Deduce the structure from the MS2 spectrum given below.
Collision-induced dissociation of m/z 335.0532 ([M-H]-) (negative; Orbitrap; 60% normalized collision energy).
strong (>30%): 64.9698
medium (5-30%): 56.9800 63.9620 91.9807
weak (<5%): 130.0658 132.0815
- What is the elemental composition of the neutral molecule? C15H16N2O3S2
- Structure, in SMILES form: CNS(=O)(=O)c1csc(C(=O)N2CCc3cccc(C)c32)c1
